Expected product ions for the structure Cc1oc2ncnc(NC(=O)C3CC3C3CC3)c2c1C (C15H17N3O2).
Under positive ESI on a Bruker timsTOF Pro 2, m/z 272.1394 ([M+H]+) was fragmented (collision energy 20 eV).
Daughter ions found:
79.054 3
81.070 13
109.065 9
164.083 100
190.062 10
230.129 3
254.129 7
272.140 63
CCS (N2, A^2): 165.7
